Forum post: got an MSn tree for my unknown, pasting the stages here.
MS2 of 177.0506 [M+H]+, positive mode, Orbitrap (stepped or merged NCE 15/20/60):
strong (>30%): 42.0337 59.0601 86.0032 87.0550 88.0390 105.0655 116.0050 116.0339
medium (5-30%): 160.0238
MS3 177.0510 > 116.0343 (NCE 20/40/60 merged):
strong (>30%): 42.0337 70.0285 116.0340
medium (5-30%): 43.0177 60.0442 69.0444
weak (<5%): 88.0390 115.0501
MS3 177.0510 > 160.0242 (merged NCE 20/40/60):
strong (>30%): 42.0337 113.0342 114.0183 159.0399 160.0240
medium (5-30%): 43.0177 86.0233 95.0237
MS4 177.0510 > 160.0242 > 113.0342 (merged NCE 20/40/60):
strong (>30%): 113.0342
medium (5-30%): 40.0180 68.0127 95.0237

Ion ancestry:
C5H9N2O5+ -(CH3NO2)-> C4H6NO3+
C5H9N2O5+ -(H3N)-> C5H6NO5+
1. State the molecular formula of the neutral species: C5H8N2O5
2. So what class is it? Amino acids, peptides, and analogues
3. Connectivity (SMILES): NC(CNC(=O)C(=O)O)C(=O)O
4. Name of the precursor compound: Dencichin
5. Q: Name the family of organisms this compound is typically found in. Fabaceae
